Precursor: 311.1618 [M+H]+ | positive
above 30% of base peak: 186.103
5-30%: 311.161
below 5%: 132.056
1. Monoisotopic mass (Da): 310.1542
2. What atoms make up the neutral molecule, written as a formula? C16H18N6O
3. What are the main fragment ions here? 186.103 C11H12N3+; 132.056 C7H6N3+
4. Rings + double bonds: 11
5. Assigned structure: CNC(=O)c1ccn(C2CCCN(c3ccc(C#N)cn3)C2)n1
6. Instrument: Bruker timsTOF Pro 2
7. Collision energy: 20 eV
8. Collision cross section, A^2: 172.3
